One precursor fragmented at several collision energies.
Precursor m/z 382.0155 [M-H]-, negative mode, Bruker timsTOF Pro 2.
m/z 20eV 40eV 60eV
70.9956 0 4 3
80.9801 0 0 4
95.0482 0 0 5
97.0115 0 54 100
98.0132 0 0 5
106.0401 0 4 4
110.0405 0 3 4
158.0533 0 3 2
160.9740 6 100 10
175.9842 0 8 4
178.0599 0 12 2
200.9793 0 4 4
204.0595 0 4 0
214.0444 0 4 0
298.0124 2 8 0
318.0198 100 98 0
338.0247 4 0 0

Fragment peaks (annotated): 178.0599 C6H7F3N3-, 160.9740 C5H5O2S2-, 97.0115 C5H5S-. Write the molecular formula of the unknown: C12H12F3N3O4S2. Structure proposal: Cc1cc(S(=O)(=O)Nc2cc(C)n(CC(F)(F)F)n2)sc1C(=O)O. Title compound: 3-methyl-5-{[5-methyl-1-(2,2,2-trifluoroethyl)-1H-pyrazol-3-yl]sulfamoyl}thiophene-2-carboxylic acid.
